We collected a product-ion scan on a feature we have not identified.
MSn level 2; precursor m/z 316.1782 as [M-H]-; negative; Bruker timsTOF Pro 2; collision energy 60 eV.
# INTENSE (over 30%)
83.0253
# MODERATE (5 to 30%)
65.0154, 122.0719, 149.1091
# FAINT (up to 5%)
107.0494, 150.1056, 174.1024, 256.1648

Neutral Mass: 317.1852
Precursor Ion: C16H22N5O2-
Fragments: 149.1091 C9H13N2-, 122.0719 C6H8N3-, 83.0253 C3H3N2O-
Formula: C16H23N5O2
Rdbe: 8
Groups: amide; pyrazole
Smiles: Cc1nc(C(C)(C)NC(=O)c2cc(C3CCCCC3)[nH]n2)no1
